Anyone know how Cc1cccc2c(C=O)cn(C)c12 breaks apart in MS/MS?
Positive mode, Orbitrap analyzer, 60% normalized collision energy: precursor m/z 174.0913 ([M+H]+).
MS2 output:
strong (>30%): 105.0701 130.0656 [C9H8N+] 131.0734 [C9H9N+]
medium (5-30%): 79.0544 103.0545 144.0813 [C10H10N+] 145.0891 [C10H11N+] 146.0970 [C10H12N+]
